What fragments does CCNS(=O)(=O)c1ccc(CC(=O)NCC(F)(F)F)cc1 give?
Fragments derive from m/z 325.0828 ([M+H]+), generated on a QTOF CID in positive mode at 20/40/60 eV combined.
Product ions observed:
77.0387:25[C6H5+] 79.0542:25[C6H7+] 83.0104:15[C2H2F3+] 89.0386:100[C7H5+] 91.0542:16[C7H7+] 110.0216:39[C3H3F3N+] 188.0687:33[C9H9F3N+] 196.0571:9[C10H8F2NO+] 216.0638:99[C10H9F3NO+] 244.0699:96 280.0256:86[C10H9F3NO3S+] 325.0844:18[C12H16F3N2O3S+]
Ion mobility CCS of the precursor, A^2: 173.5
